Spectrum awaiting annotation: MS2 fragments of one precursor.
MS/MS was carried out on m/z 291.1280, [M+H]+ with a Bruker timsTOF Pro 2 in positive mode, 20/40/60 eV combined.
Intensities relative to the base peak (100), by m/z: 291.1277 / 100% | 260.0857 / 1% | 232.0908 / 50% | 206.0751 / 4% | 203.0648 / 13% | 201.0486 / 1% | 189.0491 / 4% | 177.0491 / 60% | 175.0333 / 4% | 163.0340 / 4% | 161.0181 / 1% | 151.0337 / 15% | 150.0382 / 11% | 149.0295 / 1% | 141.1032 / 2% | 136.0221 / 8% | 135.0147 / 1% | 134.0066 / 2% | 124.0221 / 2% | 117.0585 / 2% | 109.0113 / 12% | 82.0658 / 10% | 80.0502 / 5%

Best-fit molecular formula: C14H18N4OS. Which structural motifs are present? amide, tertiary amine, aniline nitrogen, benzene ring, piperazine, thiazole. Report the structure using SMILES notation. CNC(=O)CN1CCN(c2nc3ccccc3s2)CC1. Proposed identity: 2-[4-(1,3-benzothiazol-2-yl)piperazin-1-yl]-N-methylacetamide.
